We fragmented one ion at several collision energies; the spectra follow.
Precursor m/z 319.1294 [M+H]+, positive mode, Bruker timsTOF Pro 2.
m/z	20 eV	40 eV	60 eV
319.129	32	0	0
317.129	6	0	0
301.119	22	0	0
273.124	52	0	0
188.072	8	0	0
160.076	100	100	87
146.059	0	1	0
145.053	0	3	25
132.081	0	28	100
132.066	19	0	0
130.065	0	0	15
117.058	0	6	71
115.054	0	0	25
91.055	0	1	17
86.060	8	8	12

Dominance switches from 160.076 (C10H10NO+) to 132.081 (C9H10N+) across the collision energy range.
1. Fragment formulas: 301.119 C16H17N2O4+, 273.124 C15H17N2O3+, 160.076 C10H10NO+, 145.053 C9H7NO+, 132.081 C9H10N+, 132.066 C5H10NO3+, 130.065 C9H8N+, 117.058 C8H7N+
2. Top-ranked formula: C16H18N2O5
3. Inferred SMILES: CN1C(=O)CC(C(=O)N2CCOCC2C(=O)O)c2ccccc21
4. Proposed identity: 4-(1-methyl-2-oxo-1,2,3,4-tetrahydroquinoline-4-carbonyl)morpholine-3-carboxylic acid
